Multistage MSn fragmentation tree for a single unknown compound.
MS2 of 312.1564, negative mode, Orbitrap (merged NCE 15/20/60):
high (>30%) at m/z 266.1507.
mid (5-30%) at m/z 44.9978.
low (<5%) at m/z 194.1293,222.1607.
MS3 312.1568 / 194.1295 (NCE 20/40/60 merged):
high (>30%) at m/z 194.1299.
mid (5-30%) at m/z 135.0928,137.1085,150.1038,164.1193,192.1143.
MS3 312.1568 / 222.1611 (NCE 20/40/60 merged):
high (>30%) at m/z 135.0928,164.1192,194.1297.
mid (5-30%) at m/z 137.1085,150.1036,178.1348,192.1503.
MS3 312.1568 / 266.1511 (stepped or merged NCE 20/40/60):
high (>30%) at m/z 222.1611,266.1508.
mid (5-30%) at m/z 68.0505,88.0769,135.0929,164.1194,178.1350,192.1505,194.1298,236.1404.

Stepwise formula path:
C14H22N3O5-, minus C4H6O4 gives C10H16N3O-
C14H22N3O5-, minus C2H2O4 gives C12H20N3O-
C14H22N3O5-, minus CH2O2 gives C13H20N3O3-
Adduct: [M+HCOO]-
So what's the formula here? C13H21N3O3
Any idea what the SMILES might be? C(=O)(O)c1nc(N(CC)CCO)cc(C(C)(C)C)n1
